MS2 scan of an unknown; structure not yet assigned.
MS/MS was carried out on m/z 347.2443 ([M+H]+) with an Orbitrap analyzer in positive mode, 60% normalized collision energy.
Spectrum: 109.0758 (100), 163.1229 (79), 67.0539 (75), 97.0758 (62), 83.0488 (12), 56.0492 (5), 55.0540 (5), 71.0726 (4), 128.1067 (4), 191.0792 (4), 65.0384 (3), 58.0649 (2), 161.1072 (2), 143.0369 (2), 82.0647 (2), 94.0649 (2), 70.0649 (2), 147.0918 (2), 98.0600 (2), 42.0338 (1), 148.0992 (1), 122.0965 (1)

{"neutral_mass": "346.2369", "precursor_ion": "C19H31N4O2+", "fragments": "163.1229 C10H15N2+, 109.0758 C6H9N2+, 67.0539 C5H7+", "formula": "C19H30N4O2", "rdbe": "7", "groups": "amide, tertiary amine, piperazine, pyrazole", "smiles": "Cn1cc(CN2CCN(C(=O)C3CCCO3)CC2)c(C2CCCC2)n1"}
